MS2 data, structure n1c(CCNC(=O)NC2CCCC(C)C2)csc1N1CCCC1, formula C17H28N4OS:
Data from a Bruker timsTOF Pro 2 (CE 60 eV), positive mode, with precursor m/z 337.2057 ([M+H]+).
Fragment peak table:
ions = [
    (70.0659, 36, "C4H8N+"),
    (85.0109, 488),
    (97.0761, 87, "C5H9N2+"),
    (112.0221, 43, "C5H6NS+"),
    (114.0375, 45, "C5H8NS+"),
    (127.0331, 108, "C5H7N2S+"),
    (136.1000, 32, "C8H12N2+"),
    (139.0331, 346, "C6H7N2S+"),
    (168.0725, 114, "C8H12N2S+"),
    (169.0800, 269, "C8H13N2S+"),
    (179.0646, 70, "C9H11N2S+"),
    (181.0801, 999, "C9H13N2S+"),
    (183.0756, 58),
    (224.0856, 35, "C10H14N3OS+")
]
Collision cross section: 186.4
